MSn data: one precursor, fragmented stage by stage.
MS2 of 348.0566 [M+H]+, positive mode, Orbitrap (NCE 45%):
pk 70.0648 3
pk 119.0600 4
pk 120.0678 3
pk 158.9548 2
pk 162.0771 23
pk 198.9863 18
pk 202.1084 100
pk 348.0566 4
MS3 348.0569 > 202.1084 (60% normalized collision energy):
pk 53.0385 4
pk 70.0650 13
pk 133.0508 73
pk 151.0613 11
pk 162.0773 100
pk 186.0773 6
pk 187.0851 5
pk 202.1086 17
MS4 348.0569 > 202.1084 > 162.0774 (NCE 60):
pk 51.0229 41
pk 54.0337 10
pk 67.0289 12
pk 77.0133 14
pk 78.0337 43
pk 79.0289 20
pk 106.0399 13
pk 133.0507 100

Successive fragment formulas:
C13H15BrN7+ -(C3H3BrN2)-> C10H12N5+ -(C3H4)-> C7H8N5+
Question: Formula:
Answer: C13H14BrN7
Question: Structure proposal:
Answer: Cn1ncc2c(N3CC(Cn4cc(Br)cn4)C3)ncnc21
